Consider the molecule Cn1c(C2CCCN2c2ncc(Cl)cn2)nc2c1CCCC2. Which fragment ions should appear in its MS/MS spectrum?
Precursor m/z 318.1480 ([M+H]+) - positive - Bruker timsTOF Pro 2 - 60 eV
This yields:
- tall (>30%): 161.1081 [C10H13N2+] 182.0484 [C8H9ClN3+] 189.1392 [C12H17N2+]
- medium (5-30%): 133.0769 [C8H9N2+] 146.0847 [C9H10N2+] 173.1082 [C11H13N2+] 174.1152 [C11H14N2+] 175.1232 [C11H15N2+]
